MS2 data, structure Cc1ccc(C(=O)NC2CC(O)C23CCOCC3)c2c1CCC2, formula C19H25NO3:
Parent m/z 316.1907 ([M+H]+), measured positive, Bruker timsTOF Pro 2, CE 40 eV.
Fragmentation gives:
159.0808;999 (C11H11O+),
131.0856;351 (C10H11+),
129.0698;34 (C10H9+),
116.0619;51 (C9H8+),
91.0544;99 (C7H7+)
CCS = 176.7
